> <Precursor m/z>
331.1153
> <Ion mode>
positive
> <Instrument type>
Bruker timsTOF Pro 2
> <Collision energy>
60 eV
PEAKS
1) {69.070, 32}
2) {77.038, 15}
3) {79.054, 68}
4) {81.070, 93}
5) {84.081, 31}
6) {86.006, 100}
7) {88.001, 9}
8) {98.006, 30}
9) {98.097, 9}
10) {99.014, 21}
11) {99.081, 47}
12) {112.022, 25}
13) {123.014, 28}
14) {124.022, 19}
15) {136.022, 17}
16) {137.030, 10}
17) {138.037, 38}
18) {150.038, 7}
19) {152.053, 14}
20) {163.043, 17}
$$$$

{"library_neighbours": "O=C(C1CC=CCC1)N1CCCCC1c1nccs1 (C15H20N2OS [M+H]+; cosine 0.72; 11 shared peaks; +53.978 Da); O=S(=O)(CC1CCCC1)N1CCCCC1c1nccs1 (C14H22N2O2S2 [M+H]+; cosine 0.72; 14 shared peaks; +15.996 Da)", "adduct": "[M+H]+", "formula": "C14H22N2O3S2", "fragments": "86.006 C3H4NS+, 81.070 C6H9+, 79.054 C6H7+", "diagnostic_ions": "84.081 = tetrahydropyridinium (piperidine type)", "name": "1-[(oxan-4-yl)methanesulfonyl]-2-(1,3-thiazol-2-yl)piperidine", "smiles": "O=S(=O)(CC1CCOCC1)N1CCCCC1c1nccs1"}
